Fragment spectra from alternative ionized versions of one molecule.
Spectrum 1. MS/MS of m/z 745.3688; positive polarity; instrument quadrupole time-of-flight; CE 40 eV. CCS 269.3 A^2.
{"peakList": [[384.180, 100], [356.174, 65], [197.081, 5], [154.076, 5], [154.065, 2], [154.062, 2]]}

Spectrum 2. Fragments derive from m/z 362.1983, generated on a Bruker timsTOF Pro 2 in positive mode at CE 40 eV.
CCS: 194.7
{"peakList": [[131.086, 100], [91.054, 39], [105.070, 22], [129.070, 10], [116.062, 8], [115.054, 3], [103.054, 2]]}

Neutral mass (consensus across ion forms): 361.1898 from 745.3688 as [2M+Na]+; 361.1910 from 362.1983 as [M+H]+
Question: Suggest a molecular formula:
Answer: C21H23N5O
Question: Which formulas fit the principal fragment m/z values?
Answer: from the [2M+Na]+ precursor, 384.180 C21H23N5NaO+; 197.081 C9H10N4Na+
Question: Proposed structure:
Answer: Cc1ccc(Cc2nnn(CC(=O)NC(c3ccccc3)C3CC3)n2)cc1
